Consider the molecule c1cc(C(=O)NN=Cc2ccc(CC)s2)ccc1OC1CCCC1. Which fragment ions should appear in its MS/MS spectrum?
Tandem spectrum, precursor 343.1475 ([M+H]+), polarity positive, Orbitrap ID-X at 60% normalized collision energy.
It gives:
strong (>30%): 121.028 138.037
medium (5-30%): 95.049 111.026 123.014 136.039 155.064
weak (<5%): 65.038 67.054 110.006 111.044 120.044
